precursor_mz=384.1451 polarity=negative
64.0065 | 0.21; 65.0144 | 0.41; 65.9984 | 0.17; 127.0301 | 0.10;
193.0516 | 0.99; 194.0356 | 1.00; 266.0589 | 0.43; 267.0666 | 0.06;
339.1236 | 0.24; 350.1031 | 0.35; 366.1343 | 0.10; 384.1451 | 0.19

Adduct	[M-H]-
Neutral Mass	385.1539
Formula	C22H19N5O2
Fragments	366.1343 C22H16N5O-, 350.1031 C21H12N5O-, 339.1236 C21H15N4O-, 267.0666 C17H7N4-, 194.0356 C11H4N3O-, 193.0516 C11H5N4-, 65.0144 C3HN2-, 64.0065 C3N2-
Neutral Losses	H2O (water) to 366.1343; CH3NO (formamide (or NH3 + CO)) to 339.1236
Smiles	Cc1ccc(C(=O)NC2CC2)cc1-n1ncc(C(=O)c2cccc(C#N)c2)c1N
Name	Acumapimod
Instrument	Orbitrap ID-X, MSn scans merged into one pseudo-MS2
Collision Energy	merged NCE 20/30/40/60
